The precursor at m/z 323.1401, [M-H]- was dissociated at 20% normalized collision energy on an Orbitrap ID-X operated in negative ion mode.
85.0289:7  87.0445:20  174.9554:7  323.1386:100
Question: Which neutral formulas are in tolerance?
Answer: C19H20N2O3 (0.0 ppm), C17H22F2N2S (+0.6 ppm), C14H29ClN2S2 (+4.0 ppm); 20 CHNOPSFCl formulas within 5 ppm
Question: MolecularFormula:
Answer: C19H20N2O3
Question: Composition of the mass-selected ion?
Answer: C19H19N2O3-
Question: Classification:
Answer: Benzopyrazoles / Indazoles
Question: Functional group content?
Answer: carboxylic acid; benzene ring; pyrazole
Question: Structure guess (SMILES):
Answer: c1cccc(Cn2nc(COC(C)(C)C(=O)O)c3ccccc32)c1
Question: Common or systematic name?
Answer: Bindarit
